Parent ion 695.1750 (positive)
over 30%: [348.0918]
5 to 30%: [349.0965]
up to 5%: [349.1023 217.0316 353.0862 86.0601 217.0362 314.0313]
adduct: [2M+H]+
formula: C17H17NO5S
smiles: O=C(O)C1COCCN1C(=O)c1cccc(OCc2cccs2)c1
instrument: Bruker timsTOF Pro 2
collision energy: 20 eV
ccs: 249.9
